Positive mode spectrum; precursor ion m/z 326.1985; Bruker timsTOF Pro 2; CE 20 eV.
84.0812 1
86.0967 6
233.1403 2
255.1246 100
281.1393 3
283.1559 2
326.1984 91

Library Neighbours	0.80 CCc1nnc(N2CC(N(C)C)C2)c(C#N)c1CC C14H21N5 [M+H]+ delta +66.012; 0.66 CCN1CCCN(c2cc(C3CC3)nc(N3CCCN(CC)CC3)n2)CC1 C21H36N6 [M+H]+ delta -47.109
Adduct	[M+H]+
Formula	C18H23N5O
Fragments	281.1393 C16H17N4O+, 255.1246 C14H15N4O+, 86.0967 C5H12N+
Neutral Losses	C2H7N (dimethylamine or ethylamine) to 281.1393
Smiles	CCN1CCCN(c2ccc(C(=O)Nc3ccccc3)nn2)CC1
